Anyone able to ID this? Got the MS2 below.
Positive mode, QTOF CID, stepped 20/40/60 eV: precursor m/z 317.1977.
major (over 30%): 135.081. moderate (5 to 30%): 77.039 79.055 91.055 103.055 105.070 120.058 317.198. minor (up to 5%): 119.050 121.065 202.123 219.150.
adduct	[M+H]+
neutral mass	316.1899
precursor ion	C17H25N4O2+
fragments	135.081 C9H11O+, 105.070 C8H9+, 103.055 C8H7+, 79.055 C6H7+, 77.039 C6H5+
diagnostic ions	121.065 = methoxybenzyl; 91.055 = benzyl/tropylium; 77.039 = phenyl
formula	C17H24N4O2
rdbe	8
groups	amide, methoxy, benzene ring
smiles	CCCC(=O)Nc1nnn(CCc2ccc(OC)cc2)c1CC
